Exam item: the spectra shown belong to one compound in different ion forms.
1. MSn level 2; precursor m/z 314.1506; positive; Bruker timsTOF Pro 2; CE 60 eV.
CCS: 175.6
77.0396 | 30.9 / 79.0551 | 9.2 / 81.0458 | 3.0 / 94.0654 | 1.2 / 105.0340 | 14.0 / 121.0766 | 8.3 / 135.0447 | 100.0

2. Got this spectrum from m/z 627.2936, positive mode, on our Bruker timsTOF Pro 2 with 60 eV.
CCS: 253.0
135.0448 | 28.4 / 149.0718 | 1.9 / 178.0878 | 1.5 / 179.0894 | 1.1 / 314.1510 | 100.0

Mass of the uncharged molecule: 313.1433 from 314.1506 as [M+H]+; 313.1432 from 627.2936 as [2M+H]+.
Formula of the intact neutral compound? C17H19N3O3
Assign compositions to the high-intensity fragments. from the [M+H]+ precursor, 135.0447 C8H7O2+, 121.0766 C7H9N2+, 105.0340 C7H5O+, 79.0551 C6H7+, 77.0396 C6H5+
What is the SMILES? CN(Cc1ccc2c(c1)OCO2)C(=O)C1CCc2cncn2C1
Putative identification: N-[(1,3-dioxaindan-5-yl)methyl]-N-methyl-5H,6H,7H,8H-imidazo[1,5-a]pyridine-6-carboxamide
